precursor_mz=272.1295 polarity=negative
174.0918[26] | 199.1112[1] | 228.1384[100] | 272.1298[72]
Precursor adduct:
[M-H]-
Possible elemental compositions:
C7H21FN5O3P (+0.6 ppm), C16H19NO3 (+1.0 ppm), C11H22F3NOS (-2.4 ppm), C9H16FN7O2 (+6.7 ppm), C14H16FN5 (-8.0 ppm); 14 CHNOPSFCl formulas within 10 ppm
What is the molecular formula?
C16H19NO3
Which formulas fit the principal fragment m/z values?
228.1384 C15H18NO-; 174.0918 C11H12NO-
Predicted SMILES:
O=C(O)C1CCN(C(=O)c2ccc3c(c2)CCCC3)C1
Instrument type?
Bruker timsTOF Pro 2
Which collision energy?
stepped 20/40/60 eV
